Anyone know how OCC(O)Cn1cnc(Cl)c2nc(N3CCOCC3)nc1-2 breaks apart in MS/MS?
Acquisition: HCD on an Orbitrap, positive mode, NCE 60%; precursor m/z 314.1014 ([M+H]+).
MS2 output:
DOMINANT (above 30% of base peak) at m/z 196.0384; 240.0646.
INTERMEDIATE (5-30%) at m/z 57.0334; 133.0508; 155.0119; 160.0618; 169.0277; 178.0725.
MINOR (below 5%) at m/z 45.0335; 106.0400; 150.0662; 151.0614; 177.0773; 204.0880; 222.0542; 222.0986.
